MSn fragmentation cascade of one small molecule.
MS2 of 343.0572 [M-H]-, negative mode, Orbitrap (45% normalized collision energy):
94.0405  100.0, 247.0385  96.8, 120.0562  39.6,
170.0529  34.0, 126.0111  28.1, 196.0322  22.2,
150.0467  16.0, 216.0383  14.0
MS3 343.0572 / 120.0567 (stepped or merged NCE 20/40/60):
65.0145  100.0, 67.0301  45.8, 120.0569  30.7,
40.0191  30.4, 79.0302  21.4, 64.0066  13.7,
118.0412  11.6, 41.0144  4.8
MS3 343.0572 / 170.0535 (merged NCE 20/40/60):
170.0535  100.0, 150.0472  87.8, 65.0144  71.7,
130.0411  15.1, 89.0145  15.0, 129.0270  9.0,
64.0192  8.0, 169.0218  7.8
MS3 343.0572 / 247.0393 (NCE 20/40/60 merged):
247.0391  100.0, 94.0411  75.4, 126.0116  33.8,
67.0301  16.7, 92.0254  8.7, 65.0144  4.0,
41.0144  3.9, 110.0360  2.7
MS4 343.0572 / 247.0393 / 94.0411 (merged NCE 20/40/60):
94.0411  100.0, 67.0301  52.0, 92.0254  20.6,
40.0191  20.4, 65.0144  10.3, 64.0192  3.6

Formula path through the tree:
C14H11ClF3N4O-, minus C8H5ClF3NO gives C6H6N3-
C14H11ClF3N4O-, minus C7H5ClFNO gives C7H6F2N3-
C14H11ClF3N4O-, minus C3H3F3 gives C11H8ClN4O-, minus C7H4ClNO gives C4H4N3-
What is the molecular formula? C14H12ClF3N4O
2D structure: c1(Cl)ccc(NC(=O)c2cnn3c2NCCC3C(F)(F)F)cc1
State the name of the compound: N-(4-chlorophenyl)-7-(trifluoromethyl)-4H,5H,6H,7H-pyrazolo[1,5-a]pyrimidine-3-carboxamide
